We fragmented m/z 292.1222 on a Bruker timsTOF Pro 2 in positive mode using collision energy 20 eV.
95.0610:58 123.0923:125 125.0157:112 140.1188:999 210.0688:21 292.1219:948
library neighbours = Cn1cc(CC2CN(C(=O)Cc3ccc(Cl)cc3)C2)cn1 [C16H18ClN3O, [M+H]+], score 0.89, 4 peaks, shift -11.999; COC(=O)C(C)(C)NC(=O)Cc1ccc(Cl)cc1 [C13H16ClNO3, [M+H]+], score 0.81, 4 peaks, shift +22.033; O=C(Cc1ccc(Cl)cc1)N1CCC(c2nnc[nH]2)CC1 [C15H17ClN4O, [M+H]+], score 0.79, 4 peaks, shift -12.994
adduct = [M+H]+
formula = C15H18ClN3O
groups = amide, benzene ring, pyrazole, aryl chloride
smiles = Cn1cc(CCCNC(=O)Cc2ccc(Cl)cc2)cn1
